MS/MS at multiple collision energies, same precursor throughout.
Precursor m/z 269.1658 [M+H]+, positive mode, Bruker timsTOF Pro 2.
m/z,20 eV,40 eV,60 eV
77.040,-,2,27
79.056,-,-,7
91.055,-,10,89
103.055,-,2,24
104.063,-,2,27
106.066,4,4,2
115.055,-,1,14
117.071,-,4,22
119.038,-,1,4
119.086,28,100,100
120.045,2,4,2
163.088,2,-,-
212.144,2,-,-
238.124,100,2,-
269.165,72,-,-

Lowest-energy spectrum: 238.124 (C16H16NO+) on top. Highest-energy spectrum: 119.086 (C9H11+) on top.
fragments: 238.124 C16H16NO+, 119.086 C9H11+, 117.071 C9H9+, 115.055 C9H7+, 104.063 C8H8+, 103.055 C8H7+, 91.055 C7H7+, 77.040 C6H5+
formula: C17H20N2O
smiles: c1c(CNc2ccc(C(=O)NC)cc2)ccc(C)c1C
